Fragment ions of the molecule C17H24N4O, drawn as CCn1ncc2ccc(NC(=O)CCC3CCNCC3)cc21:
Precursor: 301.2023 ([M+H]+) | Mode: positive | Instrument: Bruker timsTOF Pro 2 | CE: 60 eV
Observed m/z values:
133.064;1000
134.071;553 <C7H8N3+>
122.097;257 <C8H12N+>
162.103;229 <C9H12N3+>
80.050;194 <C5H6N+>
107.061;182 <C6H7N2+>
77.039;169 <C6H5+>
82.066;145 <C5H8N+>
117.045;128 <C7H5N2+>
96.081;123 <C6H10N+>
93.070;109 <C7H9+>
79.055;100 <C6H7+>
